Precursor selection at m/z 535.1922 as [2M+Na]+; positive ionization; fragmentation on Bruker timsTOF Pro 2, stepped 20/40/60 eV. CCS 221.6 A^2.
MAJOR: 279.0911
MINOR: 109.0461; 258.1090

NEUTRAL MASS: 256.1012
FORMULA: C15H13FN2O
